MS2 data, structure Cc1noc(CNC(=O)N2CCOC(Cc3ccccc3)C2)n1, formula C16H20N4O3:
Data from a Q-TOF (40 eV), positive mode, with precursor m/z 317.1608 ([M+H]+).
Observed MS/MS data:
strong (>30%): 91.0542 [C7H7+] 117.0702 [C9H9+]
medium (5-30%): 115.0545 [C9H7+] 131.0498 [C9H7O+] 186.0916 [C12H12NO+]
weak (<5%): 70.0285 [C3H4NO+] 143.0494 [C10H7O+] 178.1227 [C11H16NO+]
Collision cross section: 171.0
